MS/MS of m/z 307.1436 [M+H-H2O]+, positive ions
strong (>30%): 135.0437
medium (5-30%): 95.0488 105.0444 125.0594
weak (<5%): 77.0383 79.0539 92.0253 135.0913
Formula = C19H20N2O3
Diagnostic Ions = 135.0437 = methylenedioxybenzyl or methoxybenzoyl, 77.0383 = phenyl
Groups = amide, alcohol, methoxy, benzene ring
Smiles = CCC1=NN(C(=O)c2ccc(OC)cc2)C(O)(c2ccccc2)C1
Name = 3-ethyl-1-(4-methoxybenzoyl)-5-phenyl-4,5-dihydro-1H-pyrazol-5-ol
Instrument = Orbitrap ID-X
Collision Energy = stepped or merged NCE 15/20/60
